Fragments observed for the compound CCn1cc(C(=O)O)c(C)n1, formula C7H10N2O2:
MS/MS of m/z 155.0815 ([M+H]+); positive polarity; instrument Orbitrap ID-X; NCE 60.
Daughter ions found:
```text
41.0259|3
42.0337|83
53.0383|7
54.0336|7
56.0492|74
66.0335|3 (C4H4N+)
68.0128|8
68.0364|2 (C3H4N2+)
81.0444|3 (C4H5N2+)
82.0285|3
83.0600|100 (C4H7N2+)
84.0440|4
95.0600|5 (C5H7N2+)
96.0678|4 (C5H8N2+)
109.0393|25 (C5H5N2O+)
127.0499|17 (C5H7N2O2+)
```
